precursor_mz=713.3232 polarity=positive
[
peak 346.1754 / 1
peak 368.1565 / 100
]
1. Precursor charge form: [2M+Na]+
2. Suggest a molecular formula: C16H22F3N3O2
3. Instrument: Bruker timsTOF Pro 2
4. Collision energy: 40 eV
5. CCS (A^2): 269.5
